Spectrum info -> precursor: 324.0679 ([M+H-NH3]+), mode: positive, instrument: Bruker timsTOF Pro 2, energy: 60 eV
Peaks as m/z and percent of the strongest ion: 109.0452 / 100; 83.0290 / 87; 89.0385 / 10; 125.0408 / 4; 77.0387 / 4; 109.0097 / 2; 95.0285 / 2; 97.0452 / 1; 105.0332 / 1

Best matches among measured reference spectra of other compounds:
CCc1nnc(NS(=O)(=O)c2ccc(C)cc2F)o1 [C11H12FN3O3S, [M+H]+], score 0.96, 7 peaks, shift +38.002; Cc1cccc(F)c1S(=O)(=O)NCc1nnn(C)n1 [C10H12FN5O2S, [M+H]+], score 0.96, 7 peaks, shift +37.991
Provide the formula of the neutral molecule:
C13H16F4N2O2S
Q: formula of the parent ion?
C13H14F4NO2S+
Which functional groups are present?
primary amine; sulfonamide; benzene ring; piperidine; trifluoromethyl; aryl fluoride
Structure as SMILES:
Cc1cccc(S(=O)(=O)N2CC(N)CCC2C(F)(F)F)c1F
Q: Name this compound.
1-(2-fluoro-3-methylbenzenesulfonyl)-6-(trifluoromethyl)piperidin-3-amine
